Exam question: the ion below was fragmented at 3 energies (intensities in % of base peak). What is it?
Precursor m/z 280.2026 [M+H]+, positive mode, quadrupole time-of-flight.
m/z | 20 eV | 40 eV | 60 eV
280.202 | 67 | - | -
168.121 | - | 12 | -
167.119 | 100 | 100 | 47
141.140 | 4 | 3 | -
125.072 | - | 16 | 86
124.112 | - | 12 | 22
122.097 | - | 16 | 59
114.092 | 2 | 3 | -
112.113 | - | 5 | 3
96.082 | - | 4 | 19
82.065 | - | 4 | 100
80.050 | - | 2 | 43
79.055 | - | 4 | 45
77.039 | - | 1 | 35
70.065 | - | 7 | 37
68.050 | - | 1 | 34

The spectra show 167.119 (C9H15N2O+) as the strongest signal at low energy, with 82.065 (C5H8N+) taking its place at high energy.
1. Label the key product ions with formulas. 167.119 C9H15N2O+; 125.072 C6H9N2O+; 124.112 C8H14N+; 122.097 C8H12N+; 96.082 C6H10N+; 82.065 C5H8N+; 80.050 C5H6N+; 79.055 C6H7+
2. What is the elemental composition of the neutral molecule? C15H25N3O2
3. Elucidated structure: O=C(NCC1CCN(C2CC2)C1)NC1CC2CCC1O2
